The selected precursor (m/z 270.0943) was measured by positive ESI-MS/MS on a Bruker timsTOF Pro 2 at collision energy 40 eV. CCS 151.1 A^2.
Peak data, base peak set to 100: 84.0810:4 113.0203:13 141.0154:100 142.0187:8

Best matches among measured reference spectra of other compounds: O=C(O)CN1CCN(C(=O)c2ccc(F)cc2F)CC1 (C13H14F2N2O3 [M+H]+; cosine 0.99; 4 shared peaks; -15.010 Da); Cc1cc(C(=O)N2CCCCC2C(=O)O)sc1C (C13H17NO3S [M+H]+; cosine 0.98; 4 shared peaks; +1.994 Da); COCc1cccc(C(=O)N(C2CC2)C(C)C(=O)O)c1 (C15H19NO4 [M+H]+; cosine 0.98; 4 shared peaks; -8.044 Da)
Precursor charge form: [M+H]+
Molecular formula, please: C13H13F2NO3
Parent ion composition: C13H14F2NO3+
What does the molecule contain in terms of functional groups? carboxylic acid; amide; benzene ring; pyrrolidine; aryl fluoride
Structure, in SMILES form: CC1(C(=O)O)CCCN1C(=O)c1ccc(F)cc1F
